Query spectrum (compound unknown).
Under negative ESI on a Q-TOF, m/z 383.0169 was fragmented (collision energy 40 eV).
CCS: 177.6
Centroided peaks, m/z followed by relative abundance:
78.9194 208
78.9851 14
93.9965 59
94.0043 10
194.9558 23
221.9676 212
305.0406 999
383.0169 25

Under [M-H]-, neutral M equals 383.0169 + 1.0073 = 384.0242 Da.
Elemental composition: C14H17BrN4O2S, -3.6 ppm, RDBE 8.
So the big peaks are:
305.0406 C13H14BrN4-, loss of CH2O2S
221.9676 C8H5BrN3-, loss of C6H11NO2S
93.9965 CH4NO2S-, loss of C13H12BrN3
78.9194 Br-, loss of C14H16N4O2S; bromide
Formula C14H17BrN4O2S - structure CS(=O)(=O)N1CCCC(Nc2ncnc3ccc(Br)cc23)C1.
